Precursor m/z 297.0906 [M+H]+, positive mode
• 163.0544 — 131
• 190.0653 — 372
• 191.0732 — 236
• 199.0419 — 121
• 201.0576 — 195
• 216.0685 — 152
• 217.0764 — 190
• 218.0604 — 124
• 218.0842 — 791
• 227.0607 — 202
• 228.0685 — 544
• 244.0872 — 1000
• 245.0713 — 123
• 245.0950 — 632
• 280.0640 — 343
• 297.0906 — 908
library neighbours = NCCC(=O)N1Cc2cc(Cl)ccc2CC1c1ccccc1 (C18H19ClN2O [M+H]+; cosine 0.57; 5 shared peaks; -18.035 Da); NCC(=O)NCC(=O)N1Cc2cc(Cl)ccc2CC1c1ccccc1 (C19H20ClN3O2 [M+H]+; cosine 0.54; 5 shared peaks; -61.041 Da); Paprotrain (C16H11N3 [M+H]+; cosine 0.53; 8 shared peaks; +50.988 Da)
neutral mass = 296.0829
formula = C16H13ClN4
fragments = 280.0640 C16H11ClN3+, 245.0950 C16H11N3+, 244.0872 C16H10N3+, 228.0685 C16H8N2+, 227.0607 C16H7N2+
smiles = Nc1ccc(-c2cnc(N)c(-c3ccc(Cl)cc3)c2)cn1
instrument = Orbitrap ID-X, MSn scans merged into one pseudo-MS2
collision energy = NCE 20/40/60 merged
